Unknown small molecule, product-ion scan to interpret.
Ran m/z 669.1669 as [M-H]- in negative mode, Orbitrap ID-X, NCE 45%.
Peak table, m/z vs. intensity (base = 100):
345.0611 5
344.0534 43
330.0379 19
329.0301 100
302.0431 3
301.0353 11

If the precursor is [M-H]-, then M = 669.1669 + 1.0073 = 670.1742 Da.
Neutral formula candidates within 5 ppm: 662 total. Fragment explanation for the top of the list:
C27H30N10O7S2 +0.2 ppm, 100%
C38H31ClN6S2 +0.2 ppm, 100%
C29H34O18 -0.5 ppm, 100%
Candidate C29H34O18 preferred (-0.5 ppm, RDBE 13); candidates such as C27H30N10O7S2 achieve the same coverage only with more heteroatom kinds.
Assigned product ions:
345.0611 C17H13O8-, loss of C12H20O10
344.0534 C17H12O8-, loss of C12H21O10
330.0379 C16H10O8-, loss of C13H23O10
329.0301 C16H9O8-, loss of C13H24O10
302.0431 C15H10O7-, loss of C14H23O11
301.0353 C15H9O7-, loss of C14H24O11
Candidate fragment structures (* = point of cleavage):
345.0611 *Oc1c(-c2ccc(O)c(OC)c2)oc2c(OC)c(O)cc(O)c2c1=O
344.0534 *Oc1c(-c2ccc(O)c(OC)c2)oc2c(OC)c(O)cc(O)c2c1=O
Structural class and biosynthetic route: Shikimates and Phenylpropanoids; Flavonoids; Flavonols
Pretty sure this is Limocitrin 3-O-sophoroside, C29H34O18, SMILES c1c(-c2oc3c(OC)c(O)cc(O)c3c(=O)c2OC2OC(CO)C(O)C(O)C2OC2OC(CO)C(O)C(O)C2O)ccc(O)c1OC.
